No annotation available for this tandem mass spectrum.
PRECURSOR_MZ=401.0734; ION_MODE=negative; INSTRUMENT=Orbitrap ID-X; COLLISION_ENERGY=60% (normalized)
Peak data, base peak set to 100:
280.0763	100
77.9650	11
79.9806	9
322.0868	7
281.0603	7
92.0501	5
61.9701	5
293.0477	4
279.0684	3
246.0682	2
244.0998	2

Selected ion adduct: [M-H]-. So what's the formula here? C20H19ClN2O3S. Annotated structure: CCC(=O)c1cc(-c2ccc(Cl)cc2)n(-c2ccc(S(N)(=O)=O)cc2)c1C.
